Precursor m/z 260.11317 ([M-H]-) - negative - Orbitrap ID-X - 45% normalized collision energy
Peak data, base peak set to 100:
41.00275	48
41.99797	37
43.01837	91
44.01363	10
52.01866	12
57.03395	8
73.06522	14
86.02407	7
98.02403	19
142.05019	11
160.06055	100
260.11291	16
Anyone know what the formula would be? C11H19NO6
Report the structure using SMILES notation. CC(C)(C)OC(=O)N1CC(CO)OC(C(=O)O)C1
